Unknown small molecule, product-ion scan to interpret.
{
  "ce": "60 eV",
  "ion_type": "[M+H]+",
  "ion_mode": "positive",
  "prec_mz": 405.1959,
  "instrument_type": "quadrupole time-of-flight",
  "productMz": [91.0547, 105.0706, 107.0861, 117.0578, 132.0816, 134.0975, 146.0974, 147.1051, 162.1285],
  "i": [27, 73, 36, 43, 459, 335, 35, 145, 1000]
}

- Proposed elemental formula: C20H28N4O3S
- Write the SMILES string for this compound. CCN(CC(=O)Nc1cc(C)nn1C1CCS(=O)(=O)C1)c1ccc(C)cc1C
